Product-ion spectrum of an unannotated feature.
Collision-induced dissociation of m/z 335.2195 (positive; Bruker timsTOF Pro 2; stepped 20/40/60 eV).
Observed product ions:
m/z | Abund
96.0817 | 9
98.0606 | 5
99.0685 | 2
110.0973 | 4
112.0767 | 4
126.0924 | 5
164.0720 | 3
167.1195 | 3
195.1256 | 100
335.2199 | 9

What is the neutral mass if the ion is [M+H]+? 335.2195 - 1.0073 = 334.2122 Da.
Candidates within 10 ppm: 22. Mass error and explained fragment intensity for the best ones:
C16H26N6O2 +1.5 ppm, 100%
C13H27FN6O3 -1.9 ppm, 100%
C14H31N4O3P -3.5 ppm, 98%
C16H31FN2O2S +9.6 ppm, 98%
Tied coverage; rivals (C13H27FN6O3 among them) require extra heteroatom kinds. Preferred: C16H26N6O2, +1.5 ppm, RDBE 7.
Assigned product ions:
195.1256 C9H15N4O+, loss of C7H12N2O
126.0924 C7H12NO+, loss of C9H15N5O
112.0767 C6H10NO+, loss of C10H17N5O
110.0973 C7H12N+, loss of C9H15N5O2
98.0606 C5H8NO+, loss of C11H19N5O
96.0817 C6H10N+, loss of C10H17N5O2
The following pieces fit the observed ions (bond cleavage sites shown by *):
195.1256 *CN1CCCC(O)(Cn2ccnn2)C1
126.0924 *CN1CCCC(O)(C*)C1
98.0606 *N1CCCC(*)(O)C1
It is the C16H26N6O2 compound drawn as C1(O)(Cn2ccnn2)CCCN(Cc2nc(CCC(C)C)no2)C1.
